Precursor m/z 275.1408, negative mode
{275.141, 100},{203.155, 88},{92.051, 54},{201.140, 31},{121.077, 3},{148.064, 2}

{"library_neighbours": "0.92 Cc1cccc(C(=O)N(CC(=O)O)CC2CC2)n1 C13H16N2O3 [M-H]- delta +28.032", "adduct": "[M-H]-", "formula": "C15H20N2O3", "rdbe": "7", "smiles": "O=C(O)CN(C(=O)c1cccc(C)n1)C1CCCCC1", "instrument": "Bruker timsTOF Pro 2", "collision_energy": "20 eV", "ccs": "174.1"}
